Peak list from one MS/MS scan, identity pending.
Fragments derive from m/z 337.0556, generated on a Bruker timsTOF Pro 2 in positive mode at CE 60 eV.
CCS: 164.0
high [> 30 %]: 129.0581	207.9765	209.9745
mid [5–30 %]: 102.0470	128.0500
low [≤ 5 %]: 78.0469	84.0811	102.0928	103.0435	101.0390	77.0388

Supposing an [M+H]+ ion, M works out to 337.0556 - 1.0073 = 336.0483 Da.
Allowing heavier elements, C15H17BrN2O2 fits at +2.9 ppm (RDBE 8).
Peak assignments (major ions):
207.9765 C9H7BrN+, loss of C6H11NO2
129.0581 C9H7N+, loss of C6H11BrNO2
128.0500 C9H6N+, loss of C6H12BrNO2
84.0811 C5H10N+, loss of C10H8BrNO2
Correct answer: O=C(Cc1c[nH]c2cccc(Br)c12)N(CCO)C1CC1 with formula C15H17BrN2O2
